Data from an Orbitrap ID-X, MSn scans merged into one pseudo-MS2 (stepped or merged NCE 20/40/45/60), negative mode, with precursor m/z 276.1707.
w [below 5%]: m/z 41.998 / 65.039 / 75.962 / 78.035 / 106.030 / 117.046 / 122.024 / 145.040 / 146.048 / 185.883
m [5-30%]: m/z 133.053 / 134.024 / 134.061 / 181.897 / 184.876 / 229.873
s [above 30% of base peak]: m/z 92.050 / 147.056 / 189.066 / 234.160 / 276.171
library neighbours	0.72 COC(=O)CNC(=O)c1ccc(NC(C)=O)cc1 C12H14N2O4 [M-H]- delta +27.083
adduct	[M-H]-
formula	C15H23N3O2
fragments	234.160 C13H20N3O-; 189.066 C10H9N2O2-; 147.056 C8H7N2O-; 134.061 C8H8NO-; 92.050 C6H6N-
diagnostic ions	41.998 = cyanate
name	N-Acetylprocainamide
smiles	CCN(CC)CCNC(=O)c1ccc(NC(C)=O)cc1
